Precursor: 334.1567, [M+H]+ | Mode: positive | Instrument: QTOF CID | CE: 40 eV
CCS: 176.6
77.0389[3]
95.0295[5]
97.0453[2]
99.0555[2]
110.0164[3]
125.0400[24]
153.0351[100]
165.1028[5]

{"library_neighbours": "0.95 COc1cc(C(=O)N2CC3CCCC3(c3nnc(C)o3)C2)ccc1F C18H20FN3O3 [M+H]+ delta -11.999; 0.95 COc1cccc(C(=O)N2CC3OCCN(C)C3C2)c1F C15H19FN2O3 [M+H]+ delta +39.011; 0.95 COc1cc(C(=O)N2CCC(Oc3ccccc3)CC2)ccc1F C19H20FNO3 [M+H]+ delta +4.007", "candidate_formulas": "C17H20FN3O3 (+1.7 ppm), C8H25FN7O2PS (-5.4 ppm), C10H17F2N9O2 (+6.3 ppm), C10H25F2N5OS2 (+7.7 ppm), C12H18F3N7O (-9.2 ppm); 48 CHNOPSFCl formulas within 10 ppm", "formula": "C17H20FN3O3", "fragments": "153.0351 C8H6FO2+; 125.0400 C7H6FO+; 95.0295 C6H4F+", "groups": "amide, methoxy, benzene ring, aryl fluoride", "smiles": "C1CC(NC(=O)c2ccc(F)c(OC)c2)CC1Cc1nnc(C)o1"}
